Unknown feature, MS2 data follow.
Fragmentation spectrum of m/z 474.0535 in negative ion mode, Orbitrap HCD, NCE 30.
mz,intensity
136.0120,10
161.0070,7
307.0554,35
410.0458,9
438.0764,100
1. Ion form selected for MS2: [M+Cl]-
2. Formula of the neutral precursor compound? C21H17N3O6S
3. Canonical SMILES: CN1C(=O)c2cc(S(=O)(=O)Nc3ccc4c(c3)OCCO4)ccc2Oc2cccnc21
